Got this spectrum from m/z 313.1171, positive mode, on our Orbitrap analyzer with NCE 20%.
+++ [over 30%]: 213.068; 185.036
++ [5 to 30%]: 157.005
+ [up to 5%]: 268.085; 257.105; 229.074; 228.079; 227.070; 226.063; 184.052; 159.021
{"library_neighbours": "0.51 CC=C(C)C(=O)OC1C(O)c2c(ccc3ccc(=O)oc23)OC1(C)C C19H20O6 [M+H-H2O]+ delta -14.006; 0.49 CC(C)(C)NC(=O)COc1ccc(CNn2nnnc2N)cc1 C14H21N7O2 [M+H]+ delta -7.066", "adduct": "[M+H]+", "candidate_formulas": "C12H17ClN6O2 (-1.1 ppm), C10H21FN4O2S2 (+2.7 ppm), C7H17ClF4N6O (+3.1 ppm), C9H17F5N2O4 (-3.3 ppm); 27 CHNOPSFCl formulas within 5 ppm", "formula": "C12H17ClN6O2", "fragments": "226.063 C11H13ClNO2+, 213.068 C11H14ClO2+, 185.036 C9H10ClO2+", "groups": "benzene ring, aryl chloride", "smiles": "CCOc1cc(CNn2nnnc2N)cc(Cl)c1OCC"}
